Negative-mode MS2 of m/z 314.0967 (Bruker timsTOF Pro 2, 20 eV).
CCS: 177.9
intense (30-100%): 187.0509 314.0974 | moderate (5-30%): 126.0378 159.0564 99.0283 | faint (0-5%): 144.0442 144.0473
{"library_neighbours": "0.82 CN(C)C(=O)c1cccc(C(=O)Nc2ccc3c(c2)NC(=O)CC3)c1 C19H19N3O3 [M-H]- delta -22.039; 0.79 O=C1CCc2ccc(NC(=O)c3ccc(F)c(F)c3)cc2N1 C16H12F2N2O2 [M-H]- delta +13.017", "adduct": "[M-H]-", "neutral_mass": "315.1041", "candidate_formulas": "C16H17N3O2S (-0.5 ppm), C16H14F5N (-2.1 ppm), C12H20ClF2NO4 (-2.9 ppm), C18H18ClNO2 (+4.3 ppm), C14H22NO3PS (-5.8 ppm); 49 CHNOPSFCl formulas within 10 ppm", "formula": "C16H17N3O2S", "precursor_ion": "C16H16N3O2S-", "fragments": "187.0509 C10H7N2O2-, 159.0564 C9H7N2O-, 126.0378 C6H8NS-", "smiles": "C1(NC(=O)c2scnc2C(C)C)Cc2ccccc2NC1=O", "name": "N-(2-oxo-1,2,3,4-tetrahydroquinolin-3-yl)-4-(propan-2-yl)-1,3-thiazole-5-carboxamide"}
